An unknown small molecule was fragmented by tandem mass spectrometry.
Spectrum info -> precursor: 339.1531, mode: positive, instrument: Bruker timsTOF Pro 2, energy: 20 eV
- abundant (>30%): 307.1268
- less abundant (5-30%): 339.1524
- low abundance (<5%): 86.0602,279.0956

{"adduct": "[M+H]+", "neutral_mass": "338.1453", "precursor_ion": "C14H22F3N2O4+", "fragments": "307.1268 C13H18F3N2O3+, 279.0956 C11H14F3N2O3+", "neutral_losses": "CH4O (methanol) to 307.1268", "formula": "C14H21F3N2O4", "rdbe": "4", "groups": "amide, lactam, methoxy, morpholine, trifluoromethyl", "smiles": "COCCC1COCCN1C(=O)C1CC(=O)N(CC(F)(F)F)C1"}
